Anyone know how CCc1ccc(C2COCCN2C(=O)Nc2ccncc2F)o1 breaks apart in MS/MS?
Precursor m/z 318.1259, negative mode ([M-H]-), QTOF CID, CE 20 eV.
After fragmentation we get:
109.066 [14%] [C7H9O-] 111.036 [72%] [C5H4FN2-] 150.092 [100%] [C9H12NO-] 180.102 [59%] [C10H14NO2-] 318.125 [71%] [C16H17FN3O3-]
CCS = 179.4
